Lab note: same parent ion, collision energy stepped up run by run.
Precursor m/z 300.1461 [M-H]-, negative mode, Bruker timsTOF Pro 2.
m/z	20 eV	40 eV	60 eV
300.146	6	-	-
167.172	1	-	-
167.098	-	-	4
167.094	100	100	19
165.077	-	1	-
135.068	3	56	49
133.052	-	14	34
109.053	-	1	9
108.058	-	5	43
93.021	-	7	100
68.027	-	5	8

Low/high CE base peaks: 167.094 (C7H11N4O-) / 93.021 (C3HN4-).
Note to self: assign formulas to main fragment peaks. 167.094 C7H11N4O-; 135.068 C6H7N4-; 133.052 C6H5N4-; 108.058 C5H6N3-; 93.021 C3HN4-
Elemental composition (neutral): C15H19N5O2
Identity: 1-[(2S,4R)-4-methoxy-2-(1H-1,2,4-triazol-5-yl)pyrrolidin-1-yl]-2-(6-methylpyridin-3-yl)ethan-1-one
Deduced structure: COC1CC(c2ncn[nH]2)N(C(=O)Cc2ccc(C)nc2)C1
